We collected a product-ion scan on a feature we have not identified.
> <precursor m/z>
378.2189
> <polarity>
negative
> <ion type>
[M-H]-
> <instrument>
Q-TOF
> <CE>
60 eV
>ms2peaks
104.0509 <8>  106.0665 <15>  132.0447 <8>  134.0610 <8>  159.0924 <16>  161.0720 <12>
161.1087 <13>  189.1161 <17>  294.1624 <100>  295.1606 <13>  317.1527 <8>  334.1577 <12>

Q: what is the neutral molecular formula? C23H29N3O2. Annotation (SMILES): Cc1cc(C(=O)N2CCC(c3ccncc3)CC2)ccc1NC(=O)CC(C)C.
